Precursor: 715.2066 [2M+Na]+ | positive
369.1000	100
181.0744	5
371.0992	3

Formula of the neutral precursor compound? C16H18N4O3S. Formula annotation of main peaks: 181.0744 C10H10N2Na+. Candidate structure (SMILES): Cc1ccccc1-n1ccnc1S(=O)(=O)Cc1noc(C(C)C)n1. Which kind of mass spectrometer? Bruker timsTOF Pro 2. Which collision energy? stepped 20/40/60 eV. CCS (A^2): 254.6.
